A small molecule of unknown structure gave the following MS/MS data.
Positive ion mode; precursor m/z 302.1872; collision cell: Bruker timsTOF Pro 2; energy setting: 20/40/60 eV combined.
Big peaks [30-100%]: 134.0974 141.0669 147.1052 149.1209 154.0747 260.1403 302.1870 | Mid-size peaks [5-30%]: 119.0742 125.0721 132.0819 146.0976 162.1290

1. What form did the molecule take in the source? [M+H]+
2. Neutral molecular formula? C17H23N3O2
3. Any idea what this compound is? 1,3-dimethyl-6-({[2-methyl-6-(propan-2-yl)phenyl]amino}methyl)-1,2,3,4-tetrahydropyrimidine-2,4-dione
4. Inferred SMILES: Cc1cccc(C(C)C)c1NCc1cc(=O)n(C)c(=O)n1C
